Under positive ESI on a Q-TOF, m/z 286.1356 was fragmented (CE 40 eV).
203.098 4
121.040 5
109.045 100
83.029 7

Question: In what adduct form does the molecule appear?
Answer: [M+H]+
Question: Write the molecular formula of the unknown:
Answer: C16H16FN3O
Question: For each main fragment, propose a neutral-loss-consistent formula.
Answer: 203.098 C12H12FN2+; 121.040 C6H5N2O+; 109.045 C7H6F+
Question: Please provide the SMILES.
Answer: C=CCNC(=O)c1ccc(NCc2cccc(F)c2)nc1
